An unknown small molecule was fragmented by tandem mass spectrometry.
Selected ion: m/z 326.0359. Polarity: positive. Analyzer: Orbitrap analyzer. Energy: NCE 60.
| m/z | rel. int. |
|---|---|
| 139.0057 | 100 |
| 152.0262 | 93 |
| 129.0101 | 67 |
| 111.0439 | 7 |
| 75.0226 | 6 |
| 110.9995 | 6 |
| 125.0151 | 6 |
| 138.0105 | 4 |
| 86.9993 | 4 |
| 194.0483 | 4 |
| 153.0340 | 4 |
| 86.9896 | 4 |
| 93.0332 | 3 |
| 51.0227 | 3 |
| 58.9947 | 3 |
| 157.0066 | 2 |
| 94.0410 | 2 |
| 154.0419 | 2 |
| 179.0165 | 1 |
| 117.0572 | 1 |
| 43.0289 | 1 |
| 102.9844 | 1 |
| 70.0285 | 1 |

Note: [M+H]+ assumed; M = 326.0359 - 1.0073 = 325.0286 Da.
formula_candidates=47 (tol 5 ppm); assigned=C13H12ClN3O3S; error=-0.5 ppm; rdbe=9
MS2 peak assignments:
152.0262 C8H7ClN+, loss of C5H6N2O3S
138.0105 C7H5ClN+, loss of C6H8N2O3S
125.0151 C7H6Cl+, loss of C6H7N3O3S; chlorobenzyl
110.9995 C6H4Cl+, loss of C7H9N3O3S
75.0226 C6H3+, loss of C7H10ClN3O3S
Pieces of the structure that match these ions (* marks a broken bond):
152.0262 *N=C(C)c1ccc(Cl)cc1
138.0105 *N=C(*)c1ccc(Cl)cc1
110.9995 *c1ccc(Cl)cc1
75.0226 *c1ccc(*)cc1
Note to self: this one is C1(CC(=O)O)SC(NN=C(C)c2ccc(Cl)cc2)=NC1=O, C13H12ClN3O3S.
Closely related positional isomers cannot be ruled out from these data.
